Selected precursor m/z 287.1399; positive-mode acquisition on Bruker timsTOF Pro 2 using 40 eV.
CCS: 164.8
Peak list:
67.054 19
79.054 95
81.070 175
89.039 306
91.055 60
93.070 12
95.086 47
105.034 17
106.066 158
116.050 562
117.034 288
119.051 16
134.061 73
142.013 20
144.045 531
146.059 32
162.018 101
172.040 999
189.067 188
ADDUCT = [M+H]+
FORMULA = C16H18N2O3
SMILES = CC(CO)(NC(=O)c1ocnc1-c1ccccc1)C1CC1
